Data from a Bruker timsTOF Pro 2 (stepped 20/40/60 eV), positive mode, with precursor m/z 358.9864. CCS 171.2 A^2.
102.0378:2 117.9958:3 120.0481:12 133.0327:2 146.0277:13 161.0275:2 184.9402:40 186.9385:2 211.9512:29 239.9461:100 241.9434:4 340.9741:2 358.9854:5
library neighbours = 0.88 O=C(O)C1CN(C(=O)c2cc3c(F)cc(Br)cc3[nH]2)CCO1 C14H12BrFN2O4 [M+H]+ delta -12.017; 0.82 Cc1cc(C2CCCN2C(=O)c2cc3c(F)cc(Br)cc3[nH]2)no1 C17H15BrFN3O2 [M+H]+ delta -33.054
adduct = [M+H]+
formula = C13H12BrFN2O2S
fragments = 239.9461 C9H4BrFNO+, 211.9512 C8H4BrFN+, 146.0277 C5H8NO2S+
smiles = O=C(c1cc2c(F)cc(Br)cc2[nH]1)N1CCS(=O)CC1
